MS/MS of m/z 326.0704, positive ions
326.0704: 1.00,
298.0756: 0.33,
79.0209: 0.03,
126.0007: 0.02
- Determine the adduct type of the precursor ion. [M+H]+
- Neutral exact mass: 325.0633
- Candidate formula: C15H11N5O2S
- Assign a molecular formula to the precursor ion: C15H12N5O2S+
- Elucidated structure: c1(C)ccc(-c2nnc3sc(-c4cc(C)on4)nn3c2=O)cc1
- Which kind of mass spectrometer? Orbitrap ID-X
- Energy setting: 20% (normalized)
